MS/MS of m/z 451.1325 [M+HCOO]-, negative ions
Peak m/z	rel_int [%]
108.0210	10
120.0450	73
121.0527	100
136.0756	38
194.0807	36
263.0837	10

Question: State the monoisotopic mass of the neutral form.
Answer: 406.1351
Question: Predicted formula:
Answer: C23H22N2O3S
Question: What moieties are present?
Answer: amide; methoxy; benzene ring; indole; thiophene
Question: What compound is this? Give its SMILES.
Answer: COc1ccc(OCC(=O)N(C)C(c2cccs2)c2c[nH]c3ccccc23)cc1
Question: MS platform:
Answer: Orbitrap ID-X, MSn scans merged into one pseudo-MS2
Question: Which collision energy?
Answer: merged NCE 20/30/40/60
